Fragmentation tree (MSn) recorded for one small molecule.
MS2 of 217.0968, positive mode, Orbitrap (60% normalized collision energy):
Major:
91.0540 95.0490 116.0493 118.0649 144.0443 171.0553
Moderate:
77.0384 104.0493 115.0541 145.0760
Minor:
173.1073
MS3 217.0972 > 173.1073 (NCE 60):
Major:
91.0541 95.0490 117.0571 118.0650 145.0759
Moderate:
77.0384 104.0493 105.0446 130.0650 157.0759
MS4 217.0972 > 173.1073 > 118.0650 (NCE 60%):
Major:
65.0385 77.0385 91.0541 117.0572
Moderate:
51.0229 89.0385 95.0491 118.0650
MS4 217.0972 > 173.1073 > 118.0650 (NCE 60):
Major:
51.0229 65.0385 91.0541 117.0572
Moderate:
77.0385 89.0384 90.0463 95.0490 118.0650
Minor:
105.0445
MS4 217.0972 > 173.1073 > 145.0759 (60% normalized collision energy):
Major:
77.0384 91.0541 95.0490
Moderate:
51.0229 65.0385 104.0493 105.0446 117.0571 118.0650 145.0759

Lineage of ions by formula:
C12H13N2O2+ -(CO2)-> C11H13N2+ -(C3H5N)-> C8H8N+
C12H13N2O2+ -(CO2)-> C11H13N2+ -(C3H5N)-> C8H8N+
C12H13N2O2+ -(CO2)-> C11H13N2+ -(C2H4)-> C9H9N2+
1. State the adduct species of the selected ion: [M+H]+
2. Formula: C12H12N2O2
3. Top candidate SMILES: CCn1ncc(C(=O)O)c1-c1ccccc1
